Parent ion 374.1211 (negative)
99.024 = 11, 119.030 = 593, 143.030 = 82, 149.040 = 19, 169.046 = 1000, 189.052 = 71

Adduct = [M-H]-
Candidate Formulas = C20H19F2NO4 (+0.4 ppm), C18H24F3NS2 (-4.9 ppm), C12H18FN7O6 (-5.0 ppm), C14H28Cl2FN3OS (-8.1 ppm), C11H23ClFN5O6 (-9.9 ppm); 99 CHNOPSFCl formulas within 10 ppm
Formula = C20H19F2NO4
Smiles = O=C(O)CN(C(=O)c1ccc(-c2ccc(F)cc2)cc1F)C1CCOCC1
Instrument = Bruker timsTOF Pro 2
Collision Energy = 60 eV
Ccs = 206.3
